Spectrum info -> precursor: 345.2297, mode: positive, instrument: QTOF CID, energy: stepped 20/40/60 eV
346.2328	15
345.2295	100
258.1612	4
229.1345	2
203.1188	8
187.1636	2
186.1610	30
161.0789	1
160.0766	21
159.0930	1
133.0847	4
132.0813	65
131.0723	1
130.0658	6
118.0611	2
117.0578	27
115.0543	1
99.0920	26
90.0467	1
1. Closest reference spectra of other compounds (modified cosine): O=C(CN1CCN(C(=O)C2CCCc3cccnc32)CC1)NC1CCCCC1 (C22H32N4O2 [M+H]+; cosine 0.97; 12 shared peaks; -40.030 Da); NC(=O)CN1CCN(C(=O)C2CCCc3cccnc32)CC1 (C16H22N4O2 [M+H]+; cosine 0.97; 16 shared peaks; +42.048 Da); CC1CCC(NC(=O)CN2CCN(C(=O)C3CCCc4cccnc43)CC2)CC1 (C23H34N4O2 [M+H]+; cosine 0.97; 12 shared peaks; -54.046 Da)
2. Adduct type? [M+H]+
3. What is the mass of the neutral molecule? 344.2212
4. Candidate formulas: C12H28N10S (+1.5 ppm), C11H30ClFN8O (+2.6 ppm), C19H28N4O2 (+3.5 ppm), C14H26F2N8 (-7.0 ppm); 21 CHNOPSFCl formulas within 10 ppm
5. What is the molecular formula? C19H28N4O2
6. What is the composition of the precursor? C19H29N4O2+
7. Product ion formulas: 186.1610 C9H20N3O+; 160.0766 C10H10NO+; 132.0813 C9H10N+; 117.0578 C8H7N+; 99.0920 C5H11N2+
8. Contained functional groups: amide; tertiary amine; pyridine; piperazine
9. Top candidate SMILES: CC(C)NC(=O)CN1CCN(C(=O)C2CCCc3cccnc32)CC1
